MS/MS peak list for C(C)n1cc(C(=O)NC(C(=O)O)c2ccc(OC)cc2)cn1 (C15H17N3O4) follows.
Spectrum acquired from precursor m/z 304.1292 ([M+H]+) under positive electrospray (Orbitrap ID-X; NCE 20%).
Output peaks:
Peak m/z | 123.0552 | 136.0756 | 137.0597 | 165.0547
I(rel) | 40 | 6 | 6 | 100
